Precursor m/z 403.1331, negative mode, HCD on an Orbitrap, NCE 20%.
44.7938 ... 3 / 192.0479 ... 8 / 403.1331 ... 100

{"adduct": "[M-H]-", "formula": "C20H24N2O5S", "fragments": "192.0479 C10H10NOS-", "groups": "amide; methoxy; benzene ring; thiophene", "smiles": "COc1cc(C(=O)Nc2sc3c(c2C(N)=O)CCCCC3)cc(OC)c1OC", "name": "2-[(3,4,5-trimethoxybenzoyl)amino]-5,6,7,8-tetrahydro-4H-cyclohepta[b]thiophene-3-carboxamide"}
